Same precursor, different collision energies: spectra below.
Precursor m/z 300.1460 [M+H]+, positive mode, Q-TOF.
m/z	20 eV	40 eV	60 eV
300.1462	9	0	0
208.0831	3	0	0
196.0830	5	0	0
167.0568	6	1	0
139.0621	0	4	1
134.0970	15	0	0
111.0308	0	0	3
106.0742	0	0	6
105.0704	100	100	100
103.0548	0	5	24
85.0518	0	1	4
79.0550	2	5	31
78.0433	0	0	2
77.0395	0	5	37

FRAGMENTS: 134.0970 C9H12N+, 105.0704 C8H9+, 103.0548 C8H7+, 79.0550 C6H7+, 77.0395 C6H5+
FORMULA: C15H17N5O2
SMILES: Cc1ccc(CN2CC(C(=O)Nc3nnc[nH]3)CC2=O)cc1
